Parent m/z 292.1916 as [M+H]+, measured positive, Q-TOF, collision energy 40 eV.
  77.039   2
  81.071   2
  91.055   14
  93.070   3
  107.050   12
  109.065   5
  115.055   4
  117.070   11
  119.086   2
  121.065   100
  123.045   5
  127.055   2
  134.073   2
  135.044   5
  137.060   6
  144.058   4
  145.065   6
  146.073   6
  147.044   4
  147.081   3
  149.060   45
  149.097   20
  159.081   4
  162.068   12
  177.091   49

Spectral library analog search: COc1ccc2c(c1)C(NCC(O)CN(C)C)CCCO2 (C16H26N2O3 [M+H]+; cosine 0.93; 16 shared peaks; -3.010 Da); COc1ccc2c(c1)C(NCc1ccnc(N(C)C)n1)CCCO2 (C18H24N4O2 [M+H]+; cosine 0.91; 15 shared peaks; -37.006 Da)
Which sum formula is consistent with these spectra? C17H25NO3
Signature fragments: 91.055 = benzyl/tropylium
Translate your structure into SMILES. C1CC(NC2CCCOc3ccc(OC)cc32)CCC1O
